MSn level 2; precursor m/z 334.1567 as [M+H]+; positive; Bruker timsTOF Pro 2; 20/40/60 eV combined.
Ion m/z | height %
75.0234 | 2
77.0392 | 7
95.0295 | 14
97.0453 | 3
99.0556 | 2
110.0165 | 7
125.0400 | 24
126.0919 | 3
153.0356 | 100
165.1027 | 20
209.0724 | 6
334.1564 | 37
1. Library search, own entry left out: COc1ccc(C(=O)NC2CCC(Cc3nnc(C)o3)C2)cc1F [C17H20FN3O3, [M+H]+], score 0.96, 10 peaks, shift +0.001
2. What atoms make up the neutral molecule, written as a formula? C17H20FN3O3
3. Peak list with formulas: 165.1027 C9H13N2O+; 153.0356 C8H6FO2+; 125.0400 C7H6FO+; 97.0453 C6H6F+; 95.0295 C6H4F+
4. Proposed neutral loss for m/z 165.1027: C8H8FNO2
5. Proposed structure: COc1cc(C(=O)NC2CCC(Cc3nnc(C)o3)C2)ccc1F
